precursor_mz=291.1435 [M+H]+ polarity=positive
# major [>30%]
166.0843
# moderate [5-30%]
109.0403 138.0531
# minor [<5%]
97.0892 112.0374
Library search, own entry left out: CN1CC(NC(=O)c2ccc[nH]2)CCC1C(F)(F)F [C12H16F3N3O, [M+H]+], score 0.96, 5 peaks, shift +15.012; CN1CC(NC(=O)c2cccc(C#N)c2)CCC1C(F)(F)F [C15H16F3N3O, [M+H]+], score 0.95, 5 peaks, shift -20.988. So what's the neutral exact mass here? 290.1354. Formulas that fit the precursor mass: C12H17F3N4O (+2.7 ppm), C14H18N4O3 (-5.7 ppm), C15H16F2N4 (+6.6 ppm), C7H20F2N6O2S (+8.9 ppm); 21 CHNOPSFCl formulas within 10 ppm. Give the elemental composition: C12H17F3N4O. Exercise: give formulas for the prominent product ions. 166.0843 C7H11F3N+; 138.0531 C5H7F3N+; 109.0403 C5H5N2O+; 97.0892 C6H11N+. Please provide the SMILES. CN1CC(NC(=O)c2cn(C)cn2)CCC1C(F)(F)F. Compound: 1-methyl-N-[1-methyl-6-(trifluoromethyl)piperidin-3-yl]-1H-imidazole-4-carboxamide. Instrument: Bruker timsTOF Pro 2. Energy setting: 40 eV. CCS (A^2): 159.4.
